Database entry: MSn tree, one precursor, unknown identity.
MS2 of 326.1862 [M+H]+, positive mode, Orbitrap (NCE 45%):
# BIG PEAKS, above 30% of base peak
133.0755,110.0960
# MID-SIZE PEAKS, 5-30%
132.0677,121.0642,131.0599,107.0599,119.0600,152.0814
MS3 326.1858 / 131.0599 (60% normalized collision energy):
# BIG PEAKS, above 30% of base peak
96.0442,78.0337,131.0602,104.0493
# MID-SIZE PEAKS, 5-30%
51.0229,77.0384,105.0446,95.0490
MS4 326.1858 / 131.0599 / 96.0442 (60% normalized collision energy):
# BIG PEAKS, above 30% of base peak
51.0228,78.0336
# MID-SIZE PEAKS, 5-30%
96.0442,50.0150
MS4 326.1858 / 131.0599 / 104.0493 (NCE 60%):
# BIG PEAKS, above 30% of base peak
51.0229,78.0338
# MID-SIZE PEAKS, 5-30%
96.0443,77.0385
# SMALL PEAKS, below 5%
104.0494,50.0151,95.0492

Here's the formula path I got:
C19H24N3O2+, minus C11H17NO2 gives C8H7N2+, minus CHN gives C7H6N+
Neutral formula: C19H23N3O2. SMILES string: CC(C)c1ccc(OCC(=O)NC2CN(c3ccccn3)C2)cc1.
